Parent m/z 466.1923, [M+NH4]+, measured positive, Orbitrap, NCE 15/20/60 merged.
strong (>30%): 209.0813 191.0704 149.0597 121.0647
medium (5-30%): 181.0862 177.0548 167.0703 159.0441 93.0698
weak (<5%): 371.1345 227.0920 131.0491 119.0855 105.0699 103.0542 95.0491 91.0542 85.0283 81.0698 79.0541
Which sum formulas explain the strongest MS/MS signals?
209.0813 C11H13O4+, 191.0704 C11H11O3+, 181.0862 C10H13O3+, 149.0597 C9H9O2+, 121.0647 C8H9O+
Provide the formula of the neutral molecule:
C19H28O12
Biosynthetic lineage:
Terpenoids; Monoterpenoids
Please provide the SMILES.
O(C)C(=O)C1=COC(OC2OC(CO)C(O)C(O)C2O)C2C1C(O)CC2(C)OC(C)=O
